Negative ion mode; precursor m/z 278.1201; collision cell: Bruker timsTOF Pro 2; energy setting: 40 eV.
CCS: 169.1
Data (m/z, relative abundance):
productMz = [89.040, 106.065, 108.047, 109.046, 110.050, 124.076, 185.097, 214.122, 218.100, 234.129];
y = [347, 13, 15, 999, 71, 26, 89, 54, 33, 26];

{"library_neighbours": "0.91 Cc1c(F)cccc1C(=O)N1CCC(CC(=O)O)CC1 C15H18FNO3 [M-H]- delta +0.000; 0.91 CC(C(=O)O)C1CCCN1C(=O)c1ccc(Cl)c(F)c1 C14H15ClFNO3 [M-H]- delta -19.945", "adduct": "[M-H]-", "neutral_mass": "279.1271", "candidate_formulas": "C15H18FNO3 (+1.1 ppm), C10H19ClFN5O (+4.2 ppm), C10H21N3O4S (+7.5 ppm), C13H17F4NO (+9.8 ppm); 18 CHNOPSFCl formulas within 10 ppm", "formula": "C15H18FNO3", "fragments": "185.097 C13H13O-, 109.046 C7H6F-, 89.040 C7H5-", "smiles": "Cc1c(F)cccc1C(=O)N1CCC(C(=O)O)C(C)C1"}
